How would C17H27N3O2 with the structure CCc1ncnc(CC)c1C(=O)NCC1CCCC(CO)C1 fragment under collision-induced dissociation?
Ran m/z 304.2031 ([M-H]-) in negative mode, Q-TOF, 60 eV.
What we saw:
strong (>30%): 105.0460 [C6H5N2-] 107.0614 [C6H7N2-] 133.0771 [C8H9N2-]
medium (5-30%): 135.0918 [C8H11N2-]
CCS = 176.9
